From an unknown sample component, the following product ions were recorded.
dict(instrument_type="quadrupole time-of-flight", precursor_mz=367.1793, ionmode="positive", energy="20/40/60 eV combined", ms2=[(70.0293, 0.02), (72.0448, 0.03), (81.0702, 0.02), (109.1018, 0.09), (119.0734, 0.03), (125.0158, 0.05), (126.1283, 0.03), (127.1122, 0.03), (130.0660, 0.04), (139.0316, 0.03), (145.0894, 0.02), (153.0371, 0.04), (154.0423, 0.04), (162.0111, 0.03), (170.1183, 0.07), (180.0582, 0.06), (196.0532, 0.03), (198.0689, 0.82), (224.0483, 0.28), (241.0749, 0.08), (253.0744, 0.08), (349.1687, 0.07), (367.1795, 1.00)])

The [M+H]+ assignment implies a neutral mass of 367.1793 - 1.0073 = 366.1720 Da.
The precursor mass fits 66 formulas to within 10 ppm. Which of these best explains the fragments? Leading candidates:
C11H27N8O2PS +1.3 ppm, 96%
C19H27ClN2O3 +2.7 ppm, 98%
C18H27N2O4P +3.2 ppm, 98%
Tie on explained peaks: C19H27ClN2O3 vs C18H27N2O4P. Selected C19H27ClN2O3 at +2.7 ppm, RDBE 7.
Consistent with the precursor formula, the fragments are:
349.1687 C19H26ClN2O2+, loss of water (H2O)
253.0744 C12H14ClN2O2+, loss of C7H14O
241.0749 C11H14ClN2O2+, loss of C8H14O
224.0483 C11H11ClNO2+, loss of C8H17NO
198.0689 C10H13ClNO+, loss of C9H15NO2
170.1183 C9H16NO2+, loss of C10H12ClNO
109.1018 C8H13+, loss of C11H15ClN2O3
The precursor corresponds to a C19H27ClN2O3 species with structure CC1(C)CC(CNC(=O)N2CCOC(c3cccc(Cl)c3)C2)CCO1.
Isomers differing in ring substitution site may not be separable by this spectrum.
